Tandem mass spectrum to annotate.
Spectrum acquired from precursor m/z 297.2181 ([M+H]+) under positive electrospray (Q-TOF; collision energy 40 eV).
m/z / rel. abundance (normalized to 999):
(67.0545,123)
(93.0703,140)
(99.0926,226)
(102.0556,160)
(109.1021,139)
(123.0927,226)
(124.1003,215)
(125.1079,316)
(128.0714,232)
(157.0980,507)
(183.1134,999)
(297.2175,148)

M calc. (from [M+H]+): 297.2181 - 1.0073 = 296.2108 Da
11 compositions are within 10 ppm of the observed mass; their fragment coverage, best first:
C16H28N2O3 +2.8 ppm, 100%
C9H28N8OS +0.5 ppm, 53%
C14H25FN6 -5.6 ppm, 42%
The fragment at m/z 128.0714 argues against C9H28N8OS, since only C16H28N2O3 gives a fit, namely C6H10NO2+.
Scoring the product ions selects C16H28N2O3 (mass error +2.8 ppm, RDBE 4).
Given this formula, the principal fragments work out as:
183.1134 C9H15N2O2+, loss of C7H14O
157.0980 C7H13N2O2+, loss of C9H16O
128.0714 C6H10NO2+, loss of C10H19NO
125.1079 C7H13N2+, loss of C9H16O3
124.1003 C7H12N2+, loss of C9H17O3
123.0927 C7H11N2+, loss of C9H18O3
102.0556 C4H8NO2+, loss of C12H21NO
99.0926 C5H11N2+, loss of C11H18O3
93.0703 C7H9+, loss of C9H20N2O3
The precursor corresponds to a C16H28N2O3 species with structure O=C(CO)N1CCN(CC2CCC3(CCCCC3)O2)CC1.
